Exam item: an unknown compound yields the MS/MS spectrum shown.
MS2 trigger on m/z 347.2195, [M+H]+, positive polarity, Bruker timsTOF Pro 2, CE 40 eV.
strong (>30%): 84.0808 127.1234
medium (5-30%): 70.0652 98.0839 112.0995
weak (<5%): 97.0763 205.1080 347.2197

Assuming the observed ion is [M+H]+, M is 347.2195 - 1.0073 = 346.2122 Da.
Formula: C17H26N6O2, +1.4 ppm, RDBE 8 (one of 28 candidates at 10 ppm).
With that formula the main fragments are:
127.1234 C7H15N2+, loss of C10H12N4O2
112.0995 C6H12N2+, loss of C11H15N4O2
98.0839 C5H10N2+, loss of C12H17N4O2
84.0808 C5H10N+, loss of C12H17N5O2
70.0652 C4H8N+, loss of C13H19N5O2
Fragment-to-structure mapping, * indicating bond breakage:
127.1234 *CN1CCN(CC)CC1
112.0995 *N1CCN(CC)CC1
Here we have 5-{4-[2-(4-ethylpiperazin-1-yl)acetyl]piperazin-1-yl}-2-methyl-1,3-oxazole-4-carbonitrile, C17H26N6O2, whose SMILES is N1(CC)CCN(CC(=O)N2CCN(c3oc(C)nc3C#N)CC2)CC1.
